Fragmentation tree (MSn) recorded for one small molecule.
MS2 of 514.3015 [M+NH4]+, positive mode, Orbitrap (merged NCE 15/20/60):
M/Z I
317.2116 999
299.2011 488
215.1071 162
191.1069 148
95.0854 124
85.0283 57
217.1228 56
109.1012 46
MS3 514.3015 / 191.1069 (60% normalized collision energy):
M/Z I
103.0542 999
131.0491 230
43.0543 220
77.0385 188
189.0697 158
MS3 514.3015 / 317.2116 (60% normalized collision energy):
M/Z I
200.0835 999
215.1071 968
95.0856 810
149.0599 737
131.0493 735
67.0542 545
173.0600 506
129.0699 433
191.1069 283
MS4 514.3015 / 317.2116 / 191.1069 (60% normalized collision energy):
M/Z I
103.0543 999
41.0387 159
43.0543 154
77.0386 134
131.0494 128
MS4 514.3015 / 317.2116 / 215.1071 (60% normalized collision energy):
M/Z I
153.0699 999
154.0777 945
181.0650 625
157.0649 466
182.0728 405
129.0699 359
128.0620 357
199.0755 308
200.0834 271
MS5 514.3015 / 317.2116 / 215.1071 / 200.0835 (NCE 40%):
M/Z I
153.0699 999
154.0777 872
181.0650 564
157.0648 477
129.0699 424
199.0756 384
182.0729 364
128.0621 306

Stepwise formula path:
C26H44NO9+, minus C14H29NO7 gives C12H15O2+
C26H44NO9+, minus C6H15NO6 gives C20H29O3+, minus C8H14O gives C12H15O2+
C26H44NO9+, minus C6H15NO6 gives C20H29O3+, minus C6H14O gives C14H15O2+, minus CH3 gives C13H12O2+
1. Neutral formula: C26H40O9
2. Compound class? Lipids and lipid-like molecules > Prenol lipids > Terpene glycosides
3. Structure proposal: CC(C)c1cc2c(c(O)c1OC1OC(CO)C(O)C(O)C1O)CC1(O)CCC(O)C(C)(C)C1CC2
